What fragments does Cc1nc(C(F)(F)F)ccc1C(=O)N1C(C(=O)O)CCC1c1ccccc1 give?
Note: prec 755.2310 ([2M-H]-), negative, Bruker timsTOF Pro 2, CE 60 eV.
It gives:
> 30 %	160.0378,333.1221
5–30 %	172.0800,229.0583
≤ 5 %	119.0508,202.0505,229.0665
Collision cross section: 263.1
